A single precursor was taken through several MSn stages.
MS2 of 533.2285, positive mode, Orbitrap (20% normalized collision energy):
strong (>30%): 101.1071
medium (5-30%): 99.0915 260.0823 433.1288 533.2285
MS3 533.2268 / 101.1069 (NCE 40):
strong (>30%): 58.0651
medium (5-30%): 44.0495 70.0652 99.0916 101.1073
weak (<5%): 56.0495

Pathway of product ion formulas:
C29H28F3N6O+, minus C24H15F3N4O gives C5H13N2+
Identify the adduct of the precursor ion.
[M+H]+
So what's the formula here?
C29H27F3N6O
Give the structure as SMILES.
Cc1ccc(C(=O)Nc2ccc(CN3CCN(C)CC3)c(C(F)(F)F)c2)cc1C#Cc1cnc2ccnn2c1
